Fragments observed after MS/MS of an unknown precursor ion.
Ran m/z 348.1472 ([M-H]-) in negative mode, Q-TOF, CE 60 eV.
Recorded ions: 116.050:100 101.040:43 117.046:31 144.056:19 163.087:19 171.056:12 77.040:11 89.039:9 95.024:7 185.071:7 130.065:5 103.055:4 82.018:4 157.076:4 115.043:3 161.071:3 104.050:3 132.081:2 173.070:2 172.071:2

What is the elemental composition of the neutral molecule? C19H19N5O2. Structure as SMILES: O=C(CNC(=O)Cn1cc(-c2ccccc2)nn1)NCc1ccccc1. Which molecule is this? N-benzyl-2-[2-(4-phenyl-1H-1,2,3-triazol-1-yl)acetamido]acetamide.
